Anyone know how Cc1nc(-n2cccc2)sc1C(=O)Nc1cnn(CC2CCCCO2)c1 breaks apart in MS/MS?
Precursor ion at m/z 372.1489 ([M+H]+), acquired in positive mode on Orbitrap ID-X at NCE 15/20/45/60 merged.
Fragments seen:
{43.0178, 0.13}  {55.0541, 0.03}  {79.0540, 0.11}  {81.0696, 0.18}  {99.0800, 0.02}  {122.0058, 0.02}  {163.0324, 0.08}  {165.0479, 0.04}  {191.0273, 0.19}  {274.0759, 0.02}  {372.1483, 1.00}
